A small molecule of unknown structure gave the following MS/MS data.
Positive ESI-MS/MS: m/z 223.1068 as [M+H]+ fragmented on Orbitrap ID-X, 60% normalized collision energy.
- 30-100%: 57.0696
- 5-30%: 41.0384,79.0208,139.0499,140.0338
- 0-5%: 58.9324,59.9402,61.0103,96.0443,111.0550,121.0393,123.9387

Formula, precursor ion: C11H15N2O3+. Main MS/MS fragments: 139.0499 C6H7N2O2+; 57.0696 C4H9+; 41.0384 C3H5+. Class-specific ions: 57.0696 = butyl cation. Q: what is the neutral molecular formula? C11H14N2O3. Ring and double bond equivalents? 6. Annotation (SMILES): CC(C)(C)C(=O)Nc1ccc(C(=O)O)cn1.
